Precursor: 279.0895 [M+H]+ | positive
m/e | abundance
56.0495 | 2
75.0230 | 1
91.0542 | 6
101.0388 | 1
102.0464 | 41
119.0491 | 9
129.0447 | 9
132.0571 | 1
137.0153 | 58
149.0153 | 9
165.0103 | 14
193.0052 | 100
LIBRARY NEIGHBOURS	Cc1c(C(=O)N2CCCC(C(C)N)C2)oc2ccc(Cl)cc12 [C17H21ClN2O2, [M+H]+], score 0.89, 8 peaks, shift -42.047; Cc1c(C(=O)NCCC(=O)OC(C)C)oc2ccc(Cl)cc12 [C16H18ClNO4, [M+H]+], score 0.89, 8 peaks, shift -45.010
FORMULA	C14H15ClN2O2
GROUPS	amide, secondary amine, benzene ring, piperazine, furan, aryl chloride
SMILES	Cc1c(C(=O)N2CCNCC2)oc2c(Cl)cccc12
INSTRUMENT	Orbitrap ID-X
COLLISION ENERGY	60% (normalized)
